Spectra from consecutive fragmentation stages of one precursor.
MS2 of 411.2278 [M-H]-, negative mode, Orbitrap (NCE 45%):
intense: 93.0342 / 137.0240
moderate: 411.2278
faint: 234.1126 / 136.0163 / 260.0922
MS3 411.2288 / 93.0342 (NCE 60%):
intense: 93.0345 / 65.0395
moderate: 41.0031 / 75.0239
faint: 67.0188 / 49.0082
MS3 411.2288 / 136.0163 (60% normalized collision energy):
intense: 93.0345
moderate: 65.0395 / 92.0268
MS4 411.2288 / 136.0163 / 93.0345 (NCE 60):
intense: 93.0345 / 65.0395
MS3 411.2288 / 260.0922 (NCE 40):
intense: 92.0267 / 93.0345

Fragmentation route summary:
C24H31N2O4-, minus C18H26N2O3 gives C6H5O-
C24H31N2O4-, minus C17H27N2O gives C7H4O3-
C24H31N2O4-, minus C10H17N gives C14H14NO4-
Q: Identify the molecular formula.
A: C24H32N2O4
Q: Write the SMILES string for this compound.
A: O=C(NC1CCC(Oc2ccc(C(=O)O)cc2)CC1)NC12CC3CC(CC(C3)C1)C2
Q: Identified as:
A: trans-AUCB
